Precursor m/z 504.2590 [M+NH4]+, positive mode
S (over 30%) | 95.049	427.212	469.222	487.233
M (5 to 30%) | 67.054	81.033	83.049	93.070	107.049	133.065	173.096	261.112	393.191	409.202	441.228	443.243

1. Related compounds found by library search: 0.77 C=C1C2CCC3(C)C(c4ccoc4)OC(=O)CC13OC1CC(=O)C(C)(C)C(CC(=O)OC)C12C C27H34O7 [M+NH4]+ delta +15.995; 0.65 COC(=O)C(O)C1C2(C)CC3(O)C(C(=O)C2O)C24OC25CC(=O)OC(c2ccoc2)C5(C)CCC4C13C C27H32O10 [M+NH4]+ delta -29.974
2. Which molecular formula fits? C27H34O8
3. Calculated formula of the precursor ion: C27H38NO8+
4. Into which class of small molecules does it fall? Prenol lipids / Triterpenoids
5. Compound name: Methyl 6-hydroxyangolensate
6. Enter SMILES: C1C(=O)C(C)(C)C(C(O)C(=O)OC)C2(C)C1OC13CC(=O)OC(c4ccoc4)C1(C)CCC2C3=C
7. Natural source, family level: Meliaceae
8. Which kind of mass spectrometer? Orbitrap ID-X
9. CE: NCE 15/20/60 merged
